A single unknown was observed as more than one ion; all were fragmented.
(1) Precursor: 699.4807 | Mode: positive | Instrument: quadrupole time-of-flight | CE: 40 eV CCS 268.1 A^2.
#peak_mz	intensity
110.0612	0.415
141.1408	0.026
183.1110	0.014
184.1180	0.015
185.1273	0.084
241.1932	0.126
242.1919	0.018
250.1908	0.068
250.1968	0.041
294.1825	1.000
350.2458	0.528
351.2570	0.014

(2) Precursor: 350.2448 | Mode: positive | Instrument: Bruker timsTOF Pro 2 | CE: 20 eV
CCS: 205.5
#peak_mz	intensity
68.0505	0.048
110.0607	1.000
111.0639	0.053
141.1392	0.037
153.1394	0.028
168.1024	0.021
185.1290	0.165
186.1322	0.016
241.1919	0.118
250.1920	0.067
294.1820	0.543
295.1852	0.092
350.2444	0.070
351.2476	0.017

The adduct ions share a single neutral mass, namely 349.2367 from 699.4807 as [2M+H]+; 349.2375 from 350.2448 as [M+H]+.
Which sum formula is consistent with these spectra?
C19H31N3O3
Identify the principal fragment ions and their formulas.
from the [2M+H]+ precursor, 350.2458 C19H32N3O3+, 294.1825 C15H24N3O3+, 250.1908 C14H24N3O+, 185.1273 C9H17N2O2+, 110.0612 C6H8NO+
Any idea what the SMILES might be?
Cc1noc(C)c1CNC1CCC2(CC1)CN(C(=O)OC(C)(C)C)C2
